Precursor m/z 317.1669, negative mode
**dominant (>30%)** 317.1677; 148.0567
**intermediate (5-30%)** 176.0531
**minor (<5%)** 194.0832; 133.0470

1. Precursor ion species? [M-H]-
2. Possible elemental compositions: C18H23FN2O2 (-0.6 ppm), C13H26F4N2S (-3.5 ppm), C18H26N2OS (-7.6 ppm); 25 CHNOPSFCl formulas within 10 ppm
3. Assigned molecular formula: C18H23FN2O2
4. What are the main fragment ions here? 176.0531 C10H7FNO-, 148.0567 C9H7FN-, 133.0470 C9H6F-
5. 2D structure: CC1(C)C(NC(=O)NC2CCc3ccc(F)cc32)C2CCOC21
6. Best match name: 3-{7,7-dimethyl-2-oxabicyclo[3.2.0]heptan-6-yl}-1-(6-fluoro-2,3-dihydro-1H-inden-1-yl)urea
7. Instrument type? Bruker timsTOF Pro 2
8. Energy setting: stepped 20/40/60 eV
9. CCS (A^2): 180.3
